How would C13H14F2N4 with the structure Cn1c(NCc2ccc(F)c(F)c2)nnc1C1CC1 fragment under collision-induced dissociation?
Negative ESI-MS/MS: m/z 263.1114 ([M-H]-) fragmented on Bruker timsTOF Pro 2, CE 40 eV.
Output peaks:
peak_list <- data.frame(peak_mz = c(93.014, 113.021, 119.063, 123.068),
  int = c(90, 100, 7, 21))
CCS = 163.0
